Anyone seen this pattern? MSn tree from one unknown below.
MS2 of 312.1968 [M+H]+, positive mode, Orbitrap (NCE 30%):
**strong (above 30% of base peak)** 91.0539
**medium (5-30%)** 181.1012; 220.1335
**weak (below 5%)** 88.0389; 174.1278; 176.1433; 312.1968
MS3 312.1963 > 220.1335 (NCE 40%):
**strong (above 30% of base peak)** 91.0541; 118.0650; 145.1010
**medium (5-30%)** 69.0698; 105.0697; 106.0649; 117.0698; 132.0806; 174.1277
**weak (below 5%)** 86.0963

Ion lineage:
C20H26NO2+ -(C7H8)-> C13H18NO2+
Question: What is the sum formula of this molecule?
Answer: C20H25NO2
Question: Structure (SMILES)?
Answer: c1(CN(Cc2ccccc2)C(CC(C)C)C(=O)O)ccccc1
Question: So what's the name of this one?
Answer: N,N-dibenzylleucine
